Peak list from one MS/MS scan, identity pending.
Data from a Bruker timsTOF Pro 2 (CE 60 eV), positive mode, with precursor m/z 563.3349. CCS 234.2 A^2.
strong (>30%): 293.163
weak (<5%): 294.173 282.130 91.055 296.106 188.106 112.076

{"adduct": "[2M+Na]+", "formula": "C17H22N2O", "smiles": "Cc1[nH]c2ccccc2c1NC(=O)CC1(C)CCCC1"}
